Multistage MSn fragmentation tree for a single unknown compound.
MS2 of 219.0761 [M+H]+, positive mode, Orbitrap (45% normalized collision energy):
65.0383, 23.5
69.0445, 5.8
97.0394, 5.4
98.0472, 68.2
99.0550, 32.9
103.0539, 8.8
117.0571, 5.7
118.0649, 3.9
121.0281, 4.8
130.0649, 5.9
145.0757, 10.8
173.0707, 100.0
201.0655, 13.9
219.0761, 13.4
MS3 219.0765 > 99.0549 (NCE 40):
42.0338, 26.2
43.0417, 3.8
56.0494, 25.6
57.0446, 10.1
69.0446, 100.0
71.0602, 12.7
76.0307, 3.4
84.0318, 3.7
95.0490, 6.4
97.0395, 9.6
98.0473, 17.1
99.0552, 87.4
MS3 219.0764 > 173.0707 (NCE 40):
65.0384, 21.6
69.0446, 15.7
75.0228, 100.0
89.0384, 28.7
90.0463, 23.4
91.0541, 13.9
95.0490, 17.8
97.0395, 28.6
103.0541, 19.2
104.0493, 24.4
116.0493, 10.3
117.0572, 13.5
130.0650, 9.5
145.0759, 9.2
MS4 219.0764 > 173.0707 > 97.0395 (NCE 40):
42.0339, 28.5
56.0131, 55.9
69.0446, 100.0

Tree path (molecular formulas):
C11H11N2O3+ -(C7H4O2)-> C4H7N2O+
C11H11N2O3+ -(CH2O2)-> C10H9N2O+ -(C6H4)-> C4H5N2O+
FORMULA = C11H10N2O3
SMILES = Cn1ccnc1Oc1cccc(C(=O)O)c1
